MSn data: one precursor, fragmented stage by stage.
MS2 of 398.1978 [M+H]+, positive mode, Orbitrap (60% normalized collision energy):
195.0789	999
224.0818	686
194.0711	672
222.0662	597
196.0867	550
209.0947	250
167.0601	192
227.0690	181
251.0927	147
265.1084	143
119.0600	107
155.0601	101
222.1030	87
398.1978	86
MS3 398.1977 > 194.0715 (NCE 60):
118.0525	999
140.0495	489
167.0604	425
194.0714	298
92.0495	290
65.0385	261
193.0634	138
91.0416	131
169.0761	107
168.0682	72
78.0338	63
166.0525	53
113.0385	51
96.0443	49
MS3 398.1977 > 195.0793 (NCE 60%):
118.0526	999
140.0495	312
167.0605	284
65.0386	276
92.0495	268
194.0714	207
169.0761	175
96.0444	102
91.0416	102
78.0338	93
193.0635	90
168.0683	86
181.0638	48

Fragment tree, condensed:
C24H24N5O+ -(C12H16N2O)-> C12H8N3+
FORMULA	C24H23N5O
SMILES	Cc1ccccc1N1CCN(C(=O)c2ccc(-n3cnc4ccccc43)nc2)CC1
